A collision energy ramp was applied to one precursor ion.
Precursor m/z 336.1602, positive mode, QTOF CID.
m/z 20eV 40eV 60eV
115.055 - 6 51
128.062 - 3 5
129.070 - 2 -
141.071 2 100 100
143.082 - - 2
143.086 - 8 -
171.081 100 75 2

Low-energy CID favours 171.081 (C12H11O+), whereas high-energy CID favours 141.071 (C11H9+).
Precursor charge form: [M+H]+. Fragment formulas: 171.081 C12H11O+, 141.071 C11H9+, 115.055 C9H7+. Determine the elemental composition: C21H21NO3. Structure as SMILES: COc1ccc2ccccc2c1CNCc1cccc2c1OCCO2.
